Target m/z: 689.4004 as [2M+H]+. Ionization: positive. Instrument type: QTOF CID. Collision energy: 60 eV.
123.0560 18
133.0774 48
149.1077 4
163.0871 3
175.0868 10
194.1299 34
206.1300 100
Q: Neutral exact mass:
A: 344.1961
Q: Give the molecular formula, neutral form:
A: C17H24N6O2
Q: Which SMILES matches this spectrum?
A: Cc1cc(C(=O)NCC2CCC(=O)N(C)C2c2cnn(C)c2)nn1C
